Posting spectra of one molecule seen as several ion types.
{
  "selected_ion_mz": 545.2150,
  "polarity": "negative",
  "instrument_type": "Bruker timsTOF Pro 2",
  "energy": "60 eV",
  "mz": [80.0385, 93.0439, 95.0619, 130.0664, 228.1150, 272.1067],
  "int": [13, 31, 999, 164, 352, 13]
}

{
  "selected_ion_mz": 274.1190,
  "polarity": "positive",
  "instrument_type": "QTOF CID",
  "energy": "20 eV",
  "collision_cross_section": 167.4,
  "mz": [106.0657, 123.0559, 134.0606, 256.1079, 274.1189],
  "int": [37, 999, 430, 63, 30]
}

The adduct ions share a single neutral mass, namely 273.1111 from 545.2150 as [2M-H]-; 273.1117 from 274.1190 as [M+H]+.
What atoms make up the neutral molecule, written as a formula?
C14H15N3O3
Main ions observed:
from the [M+H]+ precursor, 256.1079 C14H14N3O2+; 134.0606 C8H8NO+; 123.0559 C6H7N2O+; 106.0657 C7H8N+
Which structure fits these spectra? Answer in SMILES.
CCc1cc(C(=O)Nc2ccc(C)c(C(=O)O)c2)n[nH]1
